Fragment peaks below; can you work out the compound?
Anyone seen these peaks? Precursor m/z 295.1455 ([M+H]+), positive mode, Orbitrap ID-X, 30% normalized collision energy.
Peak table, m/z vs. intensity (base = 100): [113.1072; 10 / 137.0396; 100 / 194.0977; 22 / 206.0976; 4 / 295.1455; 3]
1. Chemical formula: C15H19FN2O3
2. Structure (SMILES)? Cc1cc(C(=O)N2CCCN(CC(=O)O)CC2)ccc1F
